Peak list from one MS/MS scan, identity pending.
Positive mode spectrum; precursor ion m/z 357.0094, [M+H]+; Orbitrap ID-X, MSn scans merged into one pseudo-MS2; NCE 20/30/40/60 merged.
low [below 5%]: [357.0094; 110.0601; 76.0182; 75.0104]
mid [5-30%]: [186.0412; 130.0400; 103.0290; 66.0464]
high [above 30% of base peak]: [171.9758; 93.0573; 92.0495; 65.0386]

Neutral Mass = 356.0021
Precursor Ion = C14H10BrN6O+
Fragments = 171.9758 C6H7BrN+, 93.0573 C6H7N+, 92.0495 C6H6N+
Formula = C14H9BrN6O
Rdbe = 13
Class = Benzenoids > Benzene and substituted derivatives > N-phenylureas
Groups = nitrile; urea; benzene ring; aryl bromide
Smiles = N#Cc1ccc(NC(=O)Nc2ccccc2Br)c2n[nH]nc12
